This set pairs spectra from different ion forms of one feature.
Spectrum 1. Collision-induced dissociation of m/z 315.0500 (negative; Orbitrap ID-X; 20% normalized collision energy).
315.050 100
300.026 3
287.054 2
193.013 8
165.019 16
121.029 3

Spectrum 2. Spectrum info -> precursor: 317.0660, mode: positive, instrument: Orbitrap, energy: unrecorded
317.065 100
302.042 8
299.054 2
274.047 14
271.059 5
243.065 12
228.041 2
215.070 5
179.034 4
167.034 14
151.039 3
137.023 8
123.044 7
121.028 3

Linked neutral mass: 316.0573 from 315.0500 as [M-H]-; 316.0587 from 317.0660 as [M+H]+
1. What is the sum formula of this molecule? C16H12O7
2. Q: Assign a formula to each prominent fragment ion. from the [M-H]- precursor, 193.013 C9H5O5-; 165.019 C8H5O4-
3. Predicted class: Phenylpropanoids and polyketides > Flavonoids > Flavones
4. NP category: Shikimates and Phenylpropanoids > Flavonoids > Flavonols
5. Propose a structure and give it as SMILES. COc1cc(O)c2c(=O)c(O)c(-c3ccc(O)c(O)c3)oc2c1
6. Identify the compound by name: Rhamnetin
7. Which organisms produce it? Vellozia streptophylla, Chromolaena odorata, Vitis vinifera and others
